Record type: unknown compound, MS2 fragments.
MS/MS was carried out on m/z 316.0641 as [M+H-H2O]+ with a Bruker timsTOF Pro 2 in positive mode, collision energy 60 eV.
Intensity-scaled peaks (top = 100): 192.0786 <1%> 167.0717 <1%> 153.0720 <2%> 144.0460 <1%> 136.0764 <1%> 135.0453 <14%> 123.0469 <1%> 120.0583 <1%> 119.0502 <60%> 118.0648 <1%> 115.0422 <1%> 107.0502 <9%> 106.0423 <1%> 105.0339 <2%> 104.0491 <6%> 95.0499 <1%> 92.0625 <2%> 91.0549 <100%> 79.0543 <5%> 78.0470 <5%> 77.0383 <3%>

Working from [M+H-H2O]+: M = 316.0641 + 17.0033 = 333.0674 Da.
10 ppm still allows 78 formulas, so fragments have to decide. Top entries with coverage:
C16H15NO5S +0.9 ppm, 100%
C9H15N7O3S2 -1.2 ppm, 100%
C15H13FN3O3P -1.4 ppm, 100%
C11H10F3N5O4 -3.3 ppm, 100%
C13H13F2NO7 +4.1 ppm, 100%
While C16H15NO5S and C9H15N7O3S2 explain an equal share of the peaks, the assignment goes to C16H15NO5S (+0.9 ppm, RDBE 10).
Identify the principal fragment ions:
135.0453 C8H7O2+, loss of C8H7NO2S
119.0502 C8H7O+, loss of C8H7NO3S
107.0502 C7H7O+, loss of C9H7NO3S
104.0491 C7H6N+, loss of C9H8O4S
91.0549 C7H7+, loss of C9H7NO4S; benzyl/tropylium
These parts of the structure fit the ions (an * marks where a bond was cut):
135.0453 *c1ccc(C(=O)O)c(C)c1
119.0502 *c1ccc2c(c1)CCO2
104.0491 *Nc1ccc(*)c(C)c1
91.0549 *c1ccc(*)c(C)c1
We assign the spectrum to 4-(2,3-dihydro-1-benzofuran-5-sulfonamido)-2-methylbenzoic acid, formula C16H15NO5S, SMILES Cc1cc(NS(=O)(=O)c2ccc3c(c2)CCO3)ccc1C(=O)O.
